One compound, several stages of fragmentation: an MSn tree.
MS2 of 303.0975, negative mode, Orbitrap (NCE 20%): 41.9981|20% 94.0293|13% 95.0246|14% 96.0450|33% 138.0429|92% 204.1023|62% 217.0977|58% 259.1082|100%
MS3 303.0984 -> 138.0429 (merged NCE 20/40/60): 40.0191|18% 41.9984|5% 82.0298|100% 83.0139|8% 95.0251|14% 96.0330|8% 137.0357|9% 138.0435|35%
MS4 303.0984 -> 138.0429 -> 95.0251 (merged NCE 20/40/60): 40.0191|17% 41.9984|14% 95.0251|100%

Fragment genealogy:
C15H15N2O5- -(C9H9O3)-> C6H6N2O2- -(C2H3O)-> C4H3N2O-
How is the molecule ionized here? [M-H]-. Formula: C15H16N2O5. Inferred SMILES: COc1ccc(C(NC(=O)Cc2cc(C)on2)C(=O)O)cc1.
